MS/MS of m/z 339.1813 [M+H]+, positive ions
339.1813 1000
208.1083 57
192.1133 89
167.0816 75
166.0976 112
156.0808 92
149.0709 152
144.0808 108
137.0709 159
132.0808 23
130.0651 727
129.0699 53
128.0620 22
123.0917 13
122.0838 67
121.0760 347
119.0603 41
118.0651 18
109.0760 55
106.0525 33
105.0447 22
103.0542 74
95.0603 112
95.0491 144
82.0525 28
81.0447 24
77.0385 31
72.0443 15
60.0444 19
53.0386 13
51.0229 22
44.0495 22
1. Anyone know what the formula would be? C19H22N4O2
2. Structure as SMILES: O=C(NC(CO)Cc1c[nH]c2ccccc12)C1CCc2nccn2C1
3. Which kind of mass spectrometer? Orbitrap ID-X, MSn scans merged into one pseudo-MS2
4. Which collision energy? NCE 20/40/45/60 merged
